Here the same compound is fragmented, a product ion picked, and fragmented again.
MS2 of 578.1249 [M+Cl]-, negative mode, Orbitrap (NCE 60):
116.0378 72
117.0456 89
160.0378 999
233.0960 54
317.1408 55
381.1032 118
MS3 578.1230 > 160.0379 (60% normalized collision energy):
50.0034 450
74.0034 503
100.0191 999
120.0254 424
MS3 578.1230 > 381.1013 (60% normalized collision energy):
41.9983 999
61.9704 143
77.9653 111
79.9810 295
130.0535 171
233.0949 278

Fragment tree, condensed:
C26H24ClF3N5O3S- -(C19H19ClN4O3S)-> C7H5F3N-
What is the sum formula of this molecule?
C26H24F3N5O3S
Q: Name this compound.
PTUPB
Inferred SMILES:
NS(=O)(=O)c1ccc(-n2nc(CCCNC(=O)Nc3ccc(C(F)(F)F)cc3)cc2-c2ccccc2)cc1
